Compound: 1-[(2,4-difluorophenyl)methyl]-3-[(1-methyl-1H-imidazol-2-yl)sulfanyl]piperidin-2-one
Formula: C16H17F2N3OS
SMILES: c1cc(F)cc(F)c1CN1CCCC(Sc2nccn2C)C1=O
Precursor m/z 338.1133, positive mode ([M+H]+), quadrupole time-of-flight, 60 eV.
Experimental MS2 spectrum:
peak_list = [
    (83.0613,7),
    (101.0204,4),
    (107.0297,2),
    (114.0252,6),
    (115.0332,8),
    (127.0359,100)
]
CCS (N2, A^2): 173.8
